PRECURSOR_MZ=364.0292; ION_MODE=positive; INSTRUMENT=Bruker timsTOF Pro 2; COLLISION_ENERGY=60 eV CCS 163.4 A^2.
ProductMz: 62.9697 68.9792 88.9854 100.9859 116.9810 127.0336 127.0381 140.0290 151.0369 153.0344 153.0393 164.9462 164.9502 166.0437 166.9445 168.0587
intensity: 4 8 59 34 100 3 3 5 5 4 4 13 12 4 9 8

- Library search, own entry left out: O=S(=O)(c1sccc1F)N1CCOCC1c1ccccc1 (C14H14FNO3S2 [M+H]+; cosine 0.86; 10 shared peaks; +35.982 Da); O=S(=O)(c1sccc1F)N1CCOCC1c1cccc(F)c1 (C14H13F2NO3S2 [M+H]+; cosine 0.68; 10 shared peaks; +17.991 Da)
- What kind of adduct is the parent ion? [M+H]+
- Best-fit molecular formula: C14H12F3NO3S2
- Fragmentation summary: 140.0290 C7H4F2N+, 127.0336 C7H5F2+, 100.9859 C4H2FS+
- Identify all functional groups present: sulfonamide; benzene ring; morpholine; thiophene; aryl fluoride
- Elucidated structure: O=S(=O)(c1sccc1F)N1CCOCC1c1cc(F)cc(F)c1
